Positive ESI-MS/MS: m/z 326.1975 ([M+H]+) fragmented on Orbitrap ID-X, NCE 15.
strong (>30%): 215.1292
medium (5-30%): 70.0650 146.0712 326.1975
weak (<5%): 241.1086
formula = C18H23N5O
smiles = O=C(NC1CCCC1)N1CCCC1c1nc(-c2ccccc2)n[nH]1
